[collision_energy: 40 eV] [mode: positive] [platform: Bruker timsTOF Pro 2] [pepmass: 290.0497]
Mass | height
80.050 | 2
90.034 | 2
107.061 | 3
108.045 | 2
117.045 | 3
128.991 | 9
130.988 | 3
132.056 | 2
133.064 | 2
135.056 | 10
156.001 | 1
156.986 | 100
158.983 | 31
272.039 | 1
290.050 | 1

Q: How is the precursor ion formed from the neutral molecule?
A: [M+H]+
Q: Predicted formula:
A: C14H9ClFN3O
Q: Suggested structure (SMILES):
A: c1cc(F)c(C(=O)Nc2ccc3cn[nH]c3c2)c(Cl)c1
Q: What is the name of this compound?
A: 2-chloro-6-fluoro-N-(1H-indazol-6-yl)benzamide
